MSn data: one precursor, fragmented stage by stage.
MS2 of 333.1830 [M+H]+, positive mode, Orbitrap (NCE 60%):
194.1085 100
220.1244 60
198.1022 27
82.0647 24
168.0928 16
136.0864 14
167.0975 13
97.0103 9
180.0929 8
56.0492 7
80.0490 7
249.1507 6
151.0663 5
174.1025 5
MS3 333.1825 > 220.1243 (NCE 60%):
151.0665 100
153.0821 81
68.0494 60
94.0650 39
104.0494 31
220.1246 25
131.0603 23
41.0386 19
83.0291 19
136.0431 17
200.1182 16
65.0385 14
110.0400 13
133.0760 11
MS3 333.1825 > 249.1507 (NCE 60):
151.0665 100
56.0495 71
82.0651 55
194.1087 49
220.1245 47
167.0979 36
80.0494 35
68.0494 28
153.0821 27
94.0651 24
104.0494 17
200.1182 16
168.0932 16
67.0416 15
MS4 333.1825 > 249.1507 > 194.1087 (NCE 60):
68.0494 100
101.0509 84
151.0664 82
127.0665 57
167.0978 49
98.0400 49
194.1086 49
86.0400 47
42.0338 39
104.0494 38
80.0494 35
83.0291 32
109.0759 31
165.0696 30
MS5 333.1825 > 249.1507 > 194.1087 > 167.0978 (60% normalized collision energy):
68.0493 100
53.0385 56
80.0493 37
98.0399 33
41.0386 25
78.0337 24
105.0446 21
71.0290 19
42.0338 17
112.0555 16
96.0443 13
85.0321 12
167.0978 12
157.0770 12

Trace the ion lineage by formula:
C16H22FN6O+ -(C4H7N3O)-> C12H15FN3+
C16H22FN6O+ -(C3H4N2O)-> C13H18FN4+ -(C3H5N)-> C10H13FN3+ -(CHN)-> C9H12FN2+
Question: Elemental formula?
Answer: C16H21FN6O
Question: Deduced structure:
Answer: Cc1nnc(CN2CCN(c3nc(C4CC4)nc(C)c3F)CC2)o1
